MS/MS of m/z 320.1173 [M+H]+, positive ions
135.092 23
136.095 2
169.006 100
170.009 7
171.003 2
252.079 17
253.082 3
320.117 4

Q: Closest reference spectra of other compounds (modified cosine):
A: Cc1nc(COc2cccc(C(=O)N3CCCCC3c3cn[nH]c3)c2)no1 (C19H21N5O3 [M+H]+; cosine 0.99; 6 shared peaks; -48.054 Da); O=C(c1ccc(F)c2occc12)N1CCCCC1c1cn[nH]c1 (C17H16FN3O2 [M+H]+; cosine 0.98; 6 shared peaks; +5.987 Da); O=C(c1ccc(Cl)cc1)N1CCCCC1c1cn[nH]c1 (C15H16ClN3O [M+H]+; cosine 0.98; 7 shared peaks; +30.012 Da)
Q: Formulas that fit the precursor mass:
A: C16H18ClN3O2 (+4.0 ppm), C12H22N3O3PS (-6.0 ppm), C8H19F2N5O4S (-8.0 ppm), C10H18F4N3O2P (+8.6 ppm); 50 CHNOPSFCl formulas within 10 ppm
Q: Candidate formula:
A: C16H18ClN3O2
Q: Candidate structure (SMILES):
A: COc1cc(C(=O)N2CCCCC2c2cn[nH]c2)ccc1Cl
Q: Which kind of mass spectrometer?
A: Bruker timsTOF Pro 2
Q: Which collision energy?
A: 20 eV
